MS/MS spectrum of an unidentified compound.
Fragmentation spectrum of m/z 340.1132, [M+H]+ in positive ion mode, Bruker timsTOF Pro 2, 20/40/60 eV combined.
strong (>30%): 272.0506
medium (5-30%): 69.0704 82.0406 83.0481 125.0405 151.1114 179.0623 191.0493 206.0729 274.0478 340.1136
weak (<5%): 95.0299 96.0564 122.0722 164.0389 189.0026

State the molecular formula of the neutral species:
C15H18FN3O3S
Inferred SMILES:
COc1cc(S(=O)(=O)Nc2ccnn2C(C)C2CC2)ccc1F
